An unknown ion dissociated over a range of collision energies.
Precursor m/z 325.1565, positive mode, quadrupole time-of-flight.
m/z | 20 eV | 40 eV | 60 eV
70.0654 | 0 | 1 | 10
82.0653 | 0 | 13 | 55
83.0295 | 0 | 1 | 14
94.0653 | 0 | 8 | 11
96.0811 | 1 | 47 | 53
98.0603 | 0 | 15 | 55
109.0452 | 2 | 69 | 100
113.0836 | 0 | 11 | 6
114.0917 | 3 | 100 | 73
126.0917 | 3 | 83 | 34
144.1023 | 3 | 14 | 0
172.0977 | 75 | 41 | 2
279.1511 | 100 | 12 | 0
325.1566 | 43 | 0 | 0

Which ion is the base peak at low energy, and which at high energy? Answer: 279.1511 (C15H20FN2O2+) and 109.0452 (C7H6F+), respectively.
Question: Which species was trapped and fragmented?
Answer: [M+H]+
Question: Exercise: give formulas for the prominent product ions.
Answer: 279.1511 C15H20FN2O2+; 172.0977 C8H14NO3+; 144.1023 C7H14NO2+; 126.0917 C7H12NO+; 114.0917 C6H12NO+; 113.0836 C6H11NO+; 109.0452 C7H6F+; 98.0603 C5H8NO+
Question: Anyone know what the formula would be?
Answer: C16H21FN2O4
Question: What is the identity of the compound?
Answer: 1-({[(4-fluorophenyl)methyl]carbamoyl}methyl)-2-(methoxymethyl)pyrrolidine-2-carboxylic acid
Question: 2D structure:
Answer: COCC1(C(=O)O)CCCN1CC(=O)NCc1ccc(F)cc1
